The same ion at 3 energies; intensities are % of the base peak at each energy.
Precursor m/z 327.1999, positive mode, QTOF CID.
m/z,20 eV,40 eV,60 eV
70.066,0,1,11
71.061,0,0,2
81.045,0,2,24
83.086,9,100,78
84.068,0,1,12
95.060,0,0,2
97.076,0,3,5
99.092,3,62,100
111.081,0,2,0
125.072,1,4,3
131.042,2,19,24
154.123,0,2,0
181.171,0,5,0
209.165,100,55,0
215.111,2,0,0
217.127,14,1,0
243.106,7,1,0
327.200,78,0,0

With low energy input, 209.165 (C12H21N2O+) is the prominent product ion; with high energy input, 99.092 (C5H11N2+) is.
Q: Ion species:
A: [M+H]+
Q: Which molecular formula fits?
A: C16H24F2N4O
Q: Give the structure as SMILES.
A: C(F)(F)n1ccnc1CN1CCN(C(=O)C(C)(C)C2CC2)CC1
Q: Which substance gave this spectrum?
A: 2-cyclopropyl-1-(4-{[1-(difluoromethyl)-1H-imidazol-2-yl]methyl}piperazin-1-yl)-2-methylpropan-1-one
